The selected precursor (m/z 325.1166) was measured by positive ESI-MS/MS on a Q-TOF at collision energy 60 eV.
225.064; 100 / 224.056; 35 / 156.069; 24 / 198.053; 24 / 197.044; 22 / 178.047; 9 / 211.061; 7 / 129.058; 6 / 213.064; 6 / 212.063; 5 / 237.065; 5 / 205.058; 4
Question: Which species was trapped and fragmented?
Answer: [M+H]+
Question: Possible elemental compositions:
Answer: C11H21N2O7P (+2.1 ppm), C16H15F3N2O2 (+2.3 ppm), C21H18ClF (+3.8 ppm), C12H22FN2O3PS (+6.3 ppm); 63 CHNOPSFCl formulas within 10 ppm
Question: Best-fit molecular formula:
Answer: C16H15F3N2O2
Question: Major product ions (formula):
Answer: 225.064 C11H8F3N2+; 224.056 C11H7F3N2+; 213.064 C10H8F3N2+; 198.053 C10H7F3N+; 197.044 C10H6F3N+; 178.047 C10H6F2N+; 156.069 C10H8N2+; 129.058 C9H7N+
Question: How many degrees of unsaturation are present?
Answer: 9
Question: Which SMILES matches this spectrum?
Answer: CC1(C(=O)O)CCN(c2ccnc3cc(C(F)(F)F)ccc23)C1
